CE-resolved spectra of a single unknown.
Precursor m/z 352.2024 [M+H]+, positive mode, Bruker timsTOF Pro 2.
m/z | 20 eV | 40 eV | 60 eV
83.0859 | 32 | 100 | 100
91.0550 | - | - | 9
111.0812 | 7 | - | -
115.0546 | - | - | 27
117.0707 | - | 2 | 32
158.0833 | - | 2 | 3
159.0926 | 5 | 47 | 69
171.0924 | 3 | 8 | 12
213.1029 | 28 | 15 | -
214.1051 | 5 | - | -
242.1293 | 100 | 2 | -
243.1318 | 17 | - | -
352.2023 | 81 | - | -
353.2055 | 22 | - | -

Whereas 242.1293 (C14H16N3O+) is the most intense fragment under gentle conditions, 83.0859 (C6H11+) prevails under harsh ones.
1. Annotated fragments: 242.1293 C14H16N3O+, 213.1029 C13H13N2O+, 171.0924 C11H11N2+, 159.0926 C10H11N2+, 117.0707 C9H9+, 115.0546 C9H7+, 83.0859 C6H11+
2. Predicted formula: C21H25N3O2
3. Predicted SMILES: O=C(C1CCCCC1)N1CC(c2nc(-c3ccc4c(c3)CCC4)no2)C1
